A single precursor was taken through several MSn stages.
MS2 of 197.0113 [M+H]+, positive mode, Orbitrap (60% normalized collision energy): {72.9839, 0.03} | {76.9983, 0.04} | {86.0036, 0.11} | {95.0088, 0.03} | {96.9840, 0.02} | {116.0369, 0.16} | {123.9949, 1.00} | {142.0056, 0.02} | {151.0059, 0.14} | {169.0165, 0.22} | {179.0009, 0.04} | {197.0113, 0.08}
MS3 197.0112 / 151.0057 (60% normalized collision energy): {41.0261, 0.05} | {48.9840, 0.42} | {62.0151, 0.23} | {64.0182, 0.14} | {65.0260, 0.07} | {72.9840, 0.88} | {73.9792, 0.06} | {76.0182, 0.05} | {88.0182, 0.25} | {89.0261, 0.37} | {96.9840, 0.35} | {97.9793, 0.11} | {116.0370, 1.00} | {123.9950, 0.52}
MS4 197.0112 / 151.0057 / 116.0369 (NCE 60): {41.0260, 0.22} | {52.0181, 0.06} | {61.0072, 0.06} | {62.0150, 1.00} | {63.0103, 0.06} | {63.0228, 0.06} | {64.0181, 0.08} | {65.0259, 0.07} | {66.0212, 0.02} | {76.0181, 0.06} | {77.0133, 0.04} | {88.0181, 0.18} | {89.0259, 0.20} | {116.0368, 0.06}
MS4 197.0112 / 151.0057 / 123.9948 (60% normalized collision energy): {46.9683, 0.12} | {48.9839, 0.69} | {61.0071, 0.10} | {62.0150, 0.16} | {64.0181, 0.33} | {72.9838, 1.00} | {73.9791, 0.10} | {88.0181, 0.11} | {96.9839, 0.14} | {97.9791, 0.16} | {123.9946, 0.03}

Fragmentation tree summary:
C8H6ClN2O2+, minus CH2O2 gives C7H4ClN2+, minus Cl gives C7H4N2+
C8H6ClN2O2+, minus CH2O2 gives C7H4ClN2+, minus CHN gives C6H3ClN+
{"formula": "C8H5ClN2O2", "smiles": "O=C(O)c1ncn2cc(Cl)ccc12"}
